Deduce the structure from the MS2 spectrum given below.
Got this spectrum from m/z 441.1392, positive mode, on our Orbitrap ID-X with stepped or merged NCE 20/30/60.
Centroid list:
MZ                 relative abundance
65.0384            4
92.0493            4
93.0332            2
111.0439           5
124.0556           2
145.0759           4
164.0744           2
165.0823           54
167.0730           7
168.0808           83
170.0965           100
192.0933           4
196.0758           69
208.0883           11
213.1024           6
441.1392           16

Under [M+H]+, neutral M equals 441.1392 - 1.0073 = 440.1319 Da.
Even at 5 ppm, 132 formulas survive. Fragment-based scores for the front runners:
C22H21FN4O3S +0.2 ppm, 100%
C14H17FN10O6 +0.6 ppm, 100%
C23H25N2O3PS -1.0 ppm, 100%
C21H23ClF2N2O4 +1.1 ppm, 100%
Although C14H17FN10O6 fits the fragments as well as C22H21FN4O3S does, the formula is C22H21FN4O3S (+0.2 ppm, RDBE 14).
Interpretation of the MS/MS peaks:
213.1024 C13H13N2O+, loss of C9H9FN2O2S
208.0883 C10H11FN3O+, loss of C12H11NO2S
196.0758 C13H10NO+, loss of C9H12FN3O2S
192.0933 C10H11FN3+, loss of C12H11NO3S
170.0965 C12H12N+, loss of C10H10FN3O3S
168.0808 C12H10N+, loss of C10H12FN3O3S
165.0823 C9H10FN2+, loss of C13H12N2O3S
145.0759 C9H9N2+, loss of C13H13FN2O3S
92.0493 C6H6N+, loss of C16H16FN3O3S
Explained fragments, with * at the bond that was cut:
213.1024 *NC(=O)N(c1ccccc1)c1ccccc1
196.0758 *C(=O)N(c1ccccc1)c1ccccc1
170.0965 *N(c1ccccc1)c1ccccc1
168.0808 *N(c1ccccc1)c1ccccc1
It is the C22H21FN4O3S compound drawn as c1ccccc1N(C(=O)NCCN1c2cc(F)ccc2N(C)S1(=O)=O)c1ccccc1.
